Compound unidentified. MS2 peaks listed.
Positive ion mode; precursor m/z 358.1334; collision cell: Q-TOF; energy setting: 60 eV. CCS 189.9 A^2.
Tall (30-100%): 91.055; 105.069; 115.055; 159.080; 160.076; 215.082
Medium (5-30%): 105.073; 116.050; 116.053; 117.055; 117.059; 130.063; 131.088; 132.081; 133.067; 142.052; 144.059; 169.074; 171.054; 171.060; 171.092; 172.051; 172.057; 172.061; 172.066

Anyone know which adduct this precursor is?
[M+H]+
Monoisotopic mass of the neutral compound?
357.1259
Annotate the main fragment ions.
215.082 C12H11N2O2+, 171.054 C10H7N2O+, 144.059 C5H10N3S+, 105.069 C8H9+, 91.055 C7H7+
What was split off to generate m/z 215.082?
C5H9N3S
Provide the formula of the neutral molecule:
C17H19N5O2S
Calculate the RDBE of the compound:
11
SMILES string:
Cc1ccc(-c2cc(C(=O)Nc3nnc(C(C)C)s3)[nH]n2)c(O)c1C
